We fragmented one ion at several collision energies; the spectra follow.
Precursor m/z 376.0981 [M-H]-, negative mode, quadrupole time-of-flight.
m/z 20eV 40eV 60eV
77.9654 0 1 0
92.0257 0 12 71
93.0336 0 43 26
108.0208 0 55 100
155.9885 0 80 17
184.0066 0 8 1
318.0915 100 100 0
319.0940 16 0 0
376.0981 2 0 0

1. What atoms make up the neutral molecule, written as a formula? C17H19N3O5S
2. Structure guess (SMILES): Cn1nccc1C1=CCN(S(=O)(=O)c2ccc(OCC(=O)O)cc2)CC1
